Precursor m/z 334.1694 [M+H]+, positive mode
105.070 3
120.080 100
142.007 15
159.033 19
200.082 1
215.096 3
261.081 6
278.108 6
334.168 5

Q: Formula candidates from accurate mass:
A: C16H23N5OS (-0.6 ppm), C15H27NO5S (+3.4 ppm), C11H18F3N9 (-4.8 ppm); 17 CHNOPSFCl formulas within 5 ppm
Q: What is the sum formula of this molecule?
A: C16H23N5OS
Q: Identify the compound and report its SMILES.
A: N(C(=O)CSc1nncn1NCc1ccc(C)cc1)C(C)(C)C
Q: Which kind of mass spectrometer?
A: Orbitrap ID-X
Q: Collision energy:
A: NCE 30%
